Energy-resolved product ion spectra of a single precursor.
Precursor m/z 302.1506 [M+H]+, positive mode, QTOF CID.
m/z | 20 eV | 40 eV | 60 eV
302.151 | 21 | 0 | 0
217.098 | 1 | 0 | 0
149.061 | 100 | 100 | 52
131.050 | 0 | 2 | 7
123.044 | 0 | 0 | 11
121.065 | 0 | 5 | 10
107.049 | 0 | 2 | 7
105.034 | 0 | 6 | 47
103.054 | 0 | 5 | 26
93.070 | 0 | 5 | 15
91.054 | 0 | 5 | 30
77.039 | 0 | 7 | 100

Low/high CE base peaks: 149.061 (C9H9O2+) / 77.039 (C6H5+).
FRAGMENTS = 149.061 C9H9O2+; 123.044 C7H7O2+; 121.065 C8H9O+; 105.034 C7H5O+; 103.054 C8H7+; 93.070 C7H9+; 91.054 C7H7+; 77.039 C6H5+
FORMULA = C16H19N3O3
SMILES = OC1CC(NCc2cccc3c2OCCO3)C1n1cccn1
